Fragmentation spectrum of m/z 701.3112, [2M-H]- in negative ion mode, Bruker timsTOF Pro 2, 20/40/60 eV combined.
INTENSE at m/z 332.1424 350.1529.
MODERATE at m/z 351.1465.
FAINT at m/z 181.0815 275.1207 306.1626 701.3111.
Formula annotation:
C17H22FN3O4
What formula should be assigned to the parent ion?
C34H43F2N6O8-
Substructures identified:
carboxylic acid; amide; tertiary amine; benzene ring; piperidine; aryl fluoride
Give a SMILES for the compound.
CNC(=O)C1CCC(C(=O)O)N(CC(=O)NCc2ccc(F)cc2)C1
